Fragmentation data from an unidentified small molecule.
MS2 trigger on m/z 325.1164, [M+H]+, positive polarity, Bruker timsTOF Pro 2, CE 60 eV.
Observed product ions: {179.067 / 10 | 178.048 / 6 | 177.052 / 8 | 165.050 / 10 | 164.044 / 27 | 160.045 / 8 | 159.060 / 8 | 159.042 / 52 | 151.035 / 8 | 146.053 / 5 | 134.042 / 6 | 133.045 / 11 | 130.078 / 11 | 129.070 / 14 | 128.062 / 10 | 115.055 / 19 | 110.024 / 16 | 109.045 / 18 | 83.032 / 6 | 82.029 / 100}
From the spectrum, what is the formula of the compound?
C16H15F3N2O2
Output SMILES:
Cc1cc(C(=O)N2CCC(c3cccc(C(F)(F)F)c3)C2)on1
Identify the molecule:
3-methyl-5-{3-[3-(trifluoromethyl)phenyl]pyrrolidine-1-carbonyl}-1,2-oxazole
